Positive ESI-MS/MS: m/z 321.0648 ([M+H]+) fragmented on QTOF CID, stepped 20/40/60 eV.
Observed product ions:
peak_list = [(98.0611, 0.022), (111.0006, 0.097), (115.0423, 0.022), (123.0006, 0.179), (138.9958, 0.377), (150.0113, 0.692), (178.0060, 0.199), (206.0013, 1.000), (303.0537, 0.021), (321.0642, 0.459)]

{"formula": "C15H13ClN2O4", "smiles": "O=C(O)C1CCN(C(=O)c2ncoc2-c2ccccc2Cl)C1"}
